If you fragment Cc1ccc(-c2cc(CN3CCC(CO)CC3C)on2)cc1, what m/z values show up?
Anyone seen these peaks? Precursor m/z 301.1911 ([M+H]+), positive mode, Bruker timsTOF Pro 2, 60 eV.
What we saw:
Major:
91.055 / 95.086 / 118.066 / 142.123
Moderate:
79.055 / 93.070 / 124.113 / 144.082
